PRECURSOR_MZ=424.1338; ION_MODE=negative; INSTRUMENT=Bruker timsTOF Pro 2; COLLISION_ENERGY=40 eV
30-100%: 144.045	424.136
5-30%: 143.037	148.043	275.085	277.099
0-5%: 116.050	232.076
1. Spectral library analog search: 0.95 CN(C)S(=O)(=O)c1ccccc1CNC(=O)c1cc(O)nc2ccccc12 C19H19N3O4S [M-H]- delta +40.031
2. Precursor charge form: [M-H]-
3. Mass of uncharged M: 425.1409
4. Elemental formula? C22H23N3O4S
5. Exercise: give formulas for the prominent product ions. 277.099 C17H13N2O2-; 148.043 C5H10NO2S-; 144.045 C9H6NO-
6. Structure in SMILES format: O=C(NCc1ccccc1S(=O)(=O)N1CCCCC1)c1cc(O)nc2ccccc12
